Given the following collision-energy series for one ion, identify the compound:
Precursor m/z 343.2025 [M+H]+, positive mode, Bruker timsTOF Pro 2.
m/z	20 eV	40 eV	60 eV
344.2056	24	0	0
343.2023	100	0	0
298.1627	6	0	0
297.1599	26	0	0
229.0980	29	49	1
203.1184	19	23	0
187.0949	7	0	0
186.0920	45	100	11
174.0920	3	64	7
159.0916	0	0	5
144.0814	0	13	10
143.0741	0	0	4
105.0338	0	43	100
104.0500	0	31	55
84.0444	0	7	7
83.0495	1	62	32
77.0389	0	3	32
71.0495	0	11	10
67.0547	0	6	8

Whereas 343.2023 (C20H27N2O3+) is the most intense fragment under gentle conditions, 105.0338 (C7H5O+) prevails under harsh ones.
Fragments: 297.1599 C18H21N2O2+, 229.0980 C13H13N2O2+, 203.1184 C12H15N2O+, 186.0920 C12H12NO+, 174.0920 C11H12NO+, 144.0814 C10H10N+, 105.0338 C7H5O+, 104.0500 C7H6N+
Formula: C20H26N2O3
Smiles: CCOC1CC(CC(=O)NCCc2nc(-c3ccccc3)oc2C)C1
